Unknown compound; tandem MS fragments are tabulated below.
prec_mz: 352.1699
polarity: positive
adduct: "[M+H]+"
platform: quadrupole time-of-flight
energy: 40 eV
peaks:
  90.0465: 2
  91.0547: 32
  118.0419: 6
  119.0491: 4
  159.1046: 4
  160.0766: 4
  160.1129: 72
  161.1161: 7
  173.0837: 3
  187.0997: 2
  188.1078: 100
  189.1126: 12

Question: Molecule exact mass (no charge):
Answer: 351.1617
Question: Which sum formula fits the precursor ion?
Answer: C17H26N3O3S+
Question: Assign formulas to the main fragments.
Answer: 188.1078 C12H14NO+; 160.1129 C11H14N+; 91.0547 C7H7+
Question: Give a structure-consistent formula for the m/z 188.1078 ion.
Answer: C12H14NO+
Question: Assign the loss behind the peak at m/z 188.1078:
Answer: C5H12N2O2S
Question: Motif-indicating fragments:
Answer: 91.0547 = benzyl/tropylium
Question: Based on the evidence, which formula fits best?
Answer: C17H25N3O3S
Question: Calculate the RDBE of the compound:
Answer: 7
Question: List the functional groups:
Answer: amide; tertiary amine; sulfonamide; benzene ring; piperazine; pyrrolidine
Question: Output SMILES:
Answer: CS(=O)(=O)N1CCN(Cc2ccc(C(=O)N3CCCC3)cc2)CC1
